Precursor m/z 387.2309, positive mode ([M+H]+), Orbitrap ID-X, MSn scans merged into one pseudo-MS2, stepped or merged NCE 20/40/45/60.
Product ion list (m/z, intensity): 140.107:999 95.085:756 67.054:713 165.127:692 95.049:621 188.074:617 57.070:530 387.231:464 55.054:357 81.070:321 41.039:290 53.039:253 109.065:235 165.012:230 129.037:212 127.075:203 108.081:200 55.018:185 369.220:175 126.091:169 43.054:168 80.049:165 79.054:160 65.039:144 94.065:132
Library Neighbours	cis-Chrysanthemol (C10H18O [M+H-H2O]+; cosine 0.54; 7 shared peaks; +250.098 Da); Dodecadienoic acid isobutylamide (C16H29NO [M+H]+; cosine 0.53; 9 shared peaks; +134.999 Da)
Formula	C19H34N2O4S
Smiles	CC(C)(C)CCC1(O)CC(C(=O)N2CCOC3(CCS(=N)(=O)CC3)C2)C1
